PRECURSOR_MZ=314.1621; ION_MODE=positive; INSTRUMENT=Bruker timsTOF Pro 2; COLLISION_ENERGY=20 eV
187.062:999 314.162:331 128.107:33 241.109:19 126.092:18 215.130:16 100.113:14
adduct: [M+H]+
neutral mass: 313.1539
formula: C16H19N5O2
smiles: C=C(C)CN(CC)C(=O)C(=O)Nc1c[nH]nc1-c1ccccn1
name: N-ethyl-N-(2-methylprop-2-en-1-yl)-N'-[3-(pyridin-2-yl)-1H-pyrazol-4-yl]ethanediamide
